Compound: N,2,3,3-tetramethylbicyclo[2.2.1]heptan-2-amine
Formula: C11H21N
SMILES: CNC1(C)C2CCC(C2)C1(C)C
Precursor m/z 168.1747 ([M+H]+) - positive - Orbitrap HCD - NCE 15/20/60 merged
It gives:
+++ (30-100%):
81.0695 [C6H9+], 137.1322 [C10H17+]
++ (5-30%):
67.0538 [C5H7+], 79.0538 [C6H7+], 95.0851 [C7H11+], 168.1746 [C11H22N+]
